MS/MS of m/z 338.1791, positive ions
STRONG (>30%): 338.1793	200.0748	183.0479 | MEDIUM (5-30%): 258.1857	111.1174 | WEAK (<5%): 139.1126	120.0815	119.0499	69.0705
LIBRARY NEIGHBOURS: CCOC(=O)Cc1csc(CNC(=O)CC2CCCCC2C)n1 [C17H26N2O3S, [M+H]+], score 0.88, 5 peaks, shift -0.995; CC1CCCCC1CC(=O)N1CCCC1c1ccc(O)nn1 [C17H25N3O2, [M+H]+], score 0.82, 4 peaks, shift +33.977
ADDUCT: [M+H]+
CANDIDATE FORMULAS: C18H27NO3S (+2.0 ppm), C19H20FN5 (+4.6 ppm), C14H27NO8 (-5.5 ppm), C15H31NO3S2 (-8.0 ppm), C13H25F2N5OS (-8.8 ppm); 31 CHNOPSFCl formulas within 10 ppm
FORMULA: C18H27NO3S
PRECURSOR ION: C18H28NO3S+
SMILES: N(Cc1ccccc1CS(C)(=O)=O)C(=O)C1CCC(CC)CC1
INSTRUMENT: Bruker timsTOF Pro 2
COLLISION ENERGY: 20 eV
CCS: 183.2
